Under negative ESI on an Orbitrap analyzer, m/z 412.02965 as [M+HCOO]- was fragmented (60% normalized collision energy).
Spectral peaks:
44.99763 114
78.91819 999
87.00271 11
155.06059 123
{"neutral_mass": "367.0320", "formula": "C18H14BrN3O", "fragments": "78.91819 Br-", "diagnostic_ions": "78.91819 = bromide", "rdbe": "13", "smiles": "O=C(NCc1ccccc1Br)c1ccc(-c2cccnc2)nc1", "name": "N-[(2-BROMOPHENYL)METHYL]-[2,3'-BIPYRIDINE]-5-CARBOXAMIDE"}
